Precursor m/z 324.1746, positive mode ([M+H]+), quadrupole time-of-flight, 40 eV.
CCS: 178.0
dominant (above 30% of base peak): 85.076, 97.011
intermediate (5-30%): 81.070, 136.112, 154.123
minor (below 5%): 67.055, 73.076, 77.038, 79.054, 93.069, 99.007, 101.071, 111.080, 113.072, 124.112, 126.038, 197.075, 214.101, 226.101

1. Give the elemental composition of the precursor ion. C16H26N3O2S+
2. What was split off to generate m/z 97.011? C11H21N3O2
3. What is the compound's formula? C16H25N3O2S
4. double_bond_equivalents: 6
5. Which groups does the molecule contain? amide; secondary amine; tertiary amine; thiophene
6. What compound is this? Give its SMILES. O=C(CN1CCNCCC12CCOCC2)NCc1cccs1
